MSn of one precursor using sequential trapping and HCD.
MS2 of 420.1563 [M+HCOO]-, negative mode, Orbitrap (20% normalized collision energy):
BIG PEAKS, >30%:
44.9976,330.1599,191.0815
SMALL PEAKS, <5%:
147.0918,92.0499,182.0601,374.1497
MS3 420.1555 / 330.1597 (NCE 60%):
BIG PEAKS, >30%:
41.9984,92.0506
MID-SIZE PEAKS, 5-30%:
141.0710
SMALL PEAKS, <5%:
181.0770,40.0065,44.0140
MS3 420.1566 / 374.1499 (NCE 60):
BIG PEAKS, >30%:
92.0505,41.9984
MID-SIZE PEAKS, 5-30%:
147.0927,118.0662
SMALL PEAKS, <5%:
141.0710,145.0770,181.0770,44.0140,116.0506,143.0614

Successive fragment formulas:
C23H22N3O5-, minus C2H2O4 gives C21H20N3O-
C23H22N3O5-, minus CH2O2 gives C22H20N3O3-
What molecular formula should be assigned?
C22H21N3O3
In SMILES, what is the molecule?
O=C(NCc1cccc2ccccc12)NCC1CN(c2ccccc2)C(=O)O1
